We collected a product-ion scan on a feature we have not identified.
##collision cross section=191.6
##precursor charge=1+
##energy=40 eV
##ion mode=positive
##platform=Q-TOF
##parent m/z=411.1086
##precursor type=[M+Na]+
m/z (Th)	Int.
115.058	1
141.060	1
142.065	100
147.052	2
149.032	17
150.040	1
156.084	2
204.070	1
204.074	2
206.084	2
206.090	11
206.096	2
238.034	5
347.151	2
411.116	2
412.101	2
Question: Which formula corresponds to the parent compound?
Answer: C18H20N4O4S
Question: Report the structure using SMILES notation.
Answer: CCc1nnc(C2CN(S(=O)(=O)Cc3cccc4cccnc34)CCO2)o1
Question: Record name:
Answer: 8-({[2-(5-ethyl-1,3,4-oxadiazol-2-yl)morpholin-4-yl]sulfonyl}methyl)quinoline
